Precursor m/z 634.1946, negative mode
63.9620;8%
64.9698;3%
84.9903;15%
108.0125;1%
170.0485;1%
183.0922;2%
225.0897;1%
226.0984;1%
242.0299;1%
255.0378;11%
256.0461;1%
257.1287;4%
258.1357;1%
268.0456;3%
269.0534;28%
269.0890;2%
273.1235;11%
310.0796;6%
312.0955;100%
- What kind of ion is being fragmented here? [M-H]-
- Based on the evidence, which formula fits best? C29H32F3N5O6S
- What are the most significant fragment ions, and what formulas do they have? 84.9903 CF3O-; 63.9620 O2S-
- Substructures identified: lactam; imide; sulfonamide; urea; benzene ring; piperidine; trifluoromethyl
- What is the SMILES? Cc1cc(N2C(=O)NC(=O)C2(C)C)cc(C)c1CCS(=O)(=O)N1CCC2(CC1)N=C(c1ccc(OC(F)(F)F)cc1)NC2=O
- Instrument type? Orbitrap ID-X
- Collision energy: NCE 60
